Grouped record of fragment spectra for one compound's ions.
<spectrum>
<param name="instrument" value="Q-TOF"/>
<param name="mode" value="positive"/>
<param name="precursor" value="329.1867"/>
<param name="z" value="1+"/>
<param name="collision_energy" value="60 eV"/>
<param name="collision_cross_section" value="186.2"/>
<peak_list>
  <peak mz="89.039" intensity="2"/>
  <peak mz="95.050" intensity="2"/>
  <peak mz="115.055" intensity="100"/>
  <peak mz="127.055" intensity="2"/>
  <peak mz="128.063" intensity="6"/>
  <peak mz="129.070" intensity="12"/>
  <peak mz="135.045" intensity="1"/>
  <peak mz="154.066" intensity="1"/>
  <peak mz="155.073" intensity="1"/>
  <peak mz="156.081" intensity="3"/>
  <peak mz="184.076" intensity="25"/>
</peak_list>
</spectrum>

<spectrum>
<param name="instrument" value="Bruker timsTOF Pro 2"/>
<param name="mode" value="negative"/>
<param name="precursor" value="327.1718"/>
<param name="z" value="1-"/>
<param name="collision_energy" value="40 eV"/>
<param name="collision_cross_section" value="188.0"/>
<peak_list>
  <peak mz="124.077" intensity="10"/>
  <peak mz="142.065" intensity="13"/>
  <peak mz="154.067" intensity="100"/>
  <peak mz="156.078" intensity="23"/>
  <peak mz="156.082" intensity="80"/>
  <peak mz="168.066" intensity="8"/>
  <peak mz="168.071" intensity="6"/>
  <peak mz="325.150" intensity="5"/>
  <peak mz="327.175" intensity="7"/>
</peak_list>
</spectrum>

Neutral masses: 328.1794 from 329.1867 as [M+H]+, 328.1791 from 327.1718 as [M-H]-.
What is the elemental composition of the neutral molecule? C19H24N2O3
Which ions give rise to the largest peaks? from the [M-H]- precursor, 156.082 C11H10N-, 156.078 C8H12O3-, 154.067 C11H8N-, 142.065 C10H8N-, 124.077 C7H10NO-
SMILES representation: Cn1c(C(=O)NCC(O)C2CCOCC2)ccc1-c1ccccc1
